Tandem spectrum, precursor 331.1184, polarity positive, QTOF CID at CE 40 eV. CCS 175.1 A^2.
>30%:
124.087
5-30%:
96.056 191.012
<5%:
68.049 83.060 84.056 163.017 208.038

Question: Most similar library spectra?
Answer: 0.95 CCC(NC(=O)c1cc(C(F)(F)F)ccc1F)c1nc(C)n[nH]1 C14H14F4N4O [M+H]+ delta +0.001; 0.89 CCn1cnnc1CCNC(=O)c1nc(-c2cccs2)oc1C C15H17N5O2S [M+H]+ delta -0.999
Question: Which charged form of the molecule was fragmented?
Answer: [M+H]+
Question: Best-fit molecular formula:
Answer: C14H14F4N4O
Question: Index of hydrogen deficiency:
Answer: 8
Question: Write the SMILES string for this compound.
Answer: CCC(NC(=O)c1cccc(C(F)(F)F)c1F)c1nc(C)n[nH]1
Question: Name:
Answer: 2-fluoro-N-[1-(3-methyl-1H-1,2,4-triazol-5-yl)propyl]-3-(trifluoromethyl)benzamide
